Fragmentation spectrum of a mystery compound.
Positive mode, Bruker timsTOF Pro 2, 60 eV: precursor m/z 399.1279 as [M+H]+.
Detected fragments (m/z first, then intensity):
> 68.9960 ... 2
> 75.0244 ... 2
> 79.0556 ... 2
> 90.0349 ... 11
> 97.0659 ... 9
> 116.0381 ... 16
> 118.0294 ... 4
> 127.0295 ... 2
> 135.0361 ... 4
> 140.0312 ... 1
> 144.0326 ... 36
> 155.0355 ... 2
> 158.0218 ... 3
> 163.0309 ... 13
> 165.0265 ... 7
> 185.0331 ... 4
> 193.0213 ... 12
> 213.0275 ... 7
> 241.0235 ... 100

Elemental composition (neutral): C17H17F3N4O4. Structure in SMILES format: FC(F)(F)c1nc(-c2cccc(C(=O)NCC3(C(N)=O)CCOCC3)c2)no1.
